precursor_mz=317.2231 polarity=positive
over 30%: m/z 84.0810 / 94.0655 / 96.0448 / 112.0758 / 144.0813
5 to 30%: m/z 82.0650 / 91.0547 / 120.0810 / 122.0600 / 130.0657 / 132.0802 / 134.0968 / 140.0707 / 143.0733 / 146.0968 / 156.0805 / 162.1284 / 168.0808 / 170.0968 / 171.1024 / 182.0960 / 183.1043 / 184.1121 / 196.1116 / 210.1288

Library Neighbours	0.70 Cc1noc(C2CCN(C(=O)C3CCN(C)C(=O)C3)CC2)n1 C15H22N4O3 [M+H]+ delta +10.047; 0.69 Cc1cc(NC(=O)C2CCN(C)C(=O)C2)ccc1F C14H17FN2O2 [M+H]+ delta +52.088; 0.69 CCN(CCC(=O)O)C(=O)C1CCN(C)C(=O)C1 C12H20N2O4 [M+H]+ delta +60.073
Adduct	[M+H]+
Candidate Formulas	C19H28N2O2 (+2.4 ppm), C18H33ClO2 (-3.4 ppm), C12H25FN8O (+7.2 ppm); 12 CHNOPSFCl formulas within 10 ppm
Formula	C19H28N2O2
Diagnostic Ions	91.0547 = benzyl/tropylium; 84.0810 = tetrahydropyridinium (piperidine type)
Smiles	CC(C)c1cccc(C(C)C)c1NC(=O)C1CCN(C)C(=O)C1
Instrument	Bruker timsTOF Pro 2
Collision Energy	60 eV
Ccs	181.5
